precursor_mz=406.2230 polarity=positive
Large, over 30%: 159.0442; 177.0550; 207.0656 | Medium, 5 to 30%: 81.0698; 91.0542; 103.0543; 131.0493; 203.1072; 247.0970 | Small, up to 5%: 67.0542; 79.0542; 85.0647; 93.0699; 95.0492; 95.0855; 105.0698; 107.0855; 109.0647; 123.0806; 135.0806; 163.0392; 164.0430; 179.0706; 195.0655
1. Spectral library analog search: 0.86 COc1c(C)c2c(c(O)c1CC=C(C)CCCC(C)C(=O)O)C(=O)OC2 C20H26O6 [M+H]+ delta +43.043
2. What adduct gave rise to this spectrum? [M+NH4]+
3. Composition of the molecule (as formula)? C22H28O6
4. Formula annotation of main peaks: 247.0970 C14H15O4+; 207.0656 C11H11O4+; 203.1072 C13H15O2+; 177.0550 C10H9O3+; 159.0442 C10H7O2+; 103.0543 C8H7+; 91.0542 C7H7+; 81.0698 C6H9+
5. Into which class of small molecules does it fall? Terpene lactones
6. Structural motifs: carboxylic acid, lactone, phenol, methoxy, benzene ring
7. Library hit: Mycophenolic acid IV
8. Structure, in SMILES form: COc1c(C)c2c(c(O)c1CC=C(C)CCC=C(C)CCC(=O)O)C(=O)OC2
9. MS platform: Orbitrap ID-X
10. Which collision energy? 60% (normalized)
